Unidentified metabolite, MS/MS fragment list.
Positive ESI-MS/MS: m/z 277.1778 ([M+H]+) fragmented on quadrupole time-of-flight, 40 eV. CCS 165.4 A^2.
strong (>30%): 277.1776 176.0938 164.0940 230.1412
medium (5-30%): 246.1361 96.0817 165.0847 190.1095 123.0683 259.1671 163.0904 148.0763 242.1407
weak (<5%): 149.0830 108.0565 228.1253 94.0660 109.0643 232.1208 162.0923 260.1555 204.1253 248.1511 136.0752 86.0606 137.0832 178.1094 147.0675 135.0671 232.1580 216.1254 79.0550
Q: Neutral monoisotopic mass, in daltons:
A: 276.1699
Q: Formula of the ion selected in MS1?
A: C13H21N6O+
Q: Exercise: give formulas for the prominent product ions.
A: 259.1671 C13H19N6+; 246.1361 C12H16N5O+; 242.1407 C13H16N5+; 230.1412 C12H16N5+; 190.1095 C9H12N5+; 176.0938 C8H10N5+; 164.0940 C7H10N5+; 96.0817 C6H10N+
Q: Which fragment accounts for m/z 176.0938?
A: C8H10N5+
Q: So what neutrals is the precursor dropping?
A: H2O (water) to 259.1671
Q: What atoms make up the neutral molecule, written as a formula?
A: C13H20N6O
Q: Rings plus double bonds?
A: 7
Q: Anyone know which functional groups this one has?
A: alcohol; primary amine; aniline nitrogen; piperidine; pyrimidine
Q: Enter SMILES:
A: Cc1cc(N2CCC(O)(CN)CC2)n2nc(C)nc2n1
